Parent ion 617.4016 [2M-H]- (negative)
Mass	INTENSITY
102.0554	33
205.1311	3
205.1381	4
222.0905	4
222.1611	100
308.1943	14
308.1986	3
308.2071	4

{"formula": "C16H27N3O3", "smiles": "Cc1nn(CC(C)C)c(C)c1CCC(=O)NC(C)CC(=O)O", "instrument": "Bruker timsTOF Pro 2", "collision_energy": "60 eV", "ccs": "248.7"}
